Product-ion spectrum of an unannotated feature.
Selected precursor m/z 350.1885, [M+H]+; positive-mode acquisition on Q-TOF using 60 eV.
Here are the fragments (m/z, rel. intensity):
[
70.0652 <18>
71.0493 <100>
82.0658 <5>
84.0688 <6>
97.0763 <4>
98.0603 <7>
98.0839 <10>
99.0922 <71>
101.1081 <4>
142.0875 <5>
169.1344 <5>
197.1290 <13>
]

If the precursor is [M+H]+, then M = 350.1885 - 1.0073 = 349.1812 Da.
The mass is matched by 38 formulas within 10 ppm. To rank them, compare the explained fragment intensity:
C15H25F2N3O4 -0.3 ppm, 100%
C10H23N9O5 -2.8 ppm, 100%
C18H24FN3O3 +3.0 ppm, 100%
C21H23N3O2 +6.3 ppm, 100%
The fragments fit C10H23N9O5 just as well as C18H24FN3O3, but the true formula is C18H24FN3O3 (+3.0 ppm, RDBE 8).
Assigned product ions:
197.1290 C10H17N2O2+, loss of C8H8FNO
99.0922 C5H11N2+, loss of C13H14FNO3
98.0839 C5H10N2+, loss of C13H15FNO3
98.0603 C5H8NO+, loss of C13H17FN2O2
84.0688 C4H8N2+, loss of C14H17FNO3
71.0493 C4H7O+, loss of C14H18FN3O2
70.0652 C4H8N+, loss of C14H17FN2O3
Substructure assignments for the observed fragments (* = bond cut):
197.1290 *CN1CCN(C(=O)C2CCCO2)CC1
99.0922 *CN1CCN(*)CC1
98.0839 *CN1CCN(*)CC1
84.0688 *N1CCN(*)CC1
Structure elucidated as O=C(CCN1CCN(C(=O)C2CCCO2)CC1)Nc1cccc(F)c1; its formula is C18H24FN3O3.
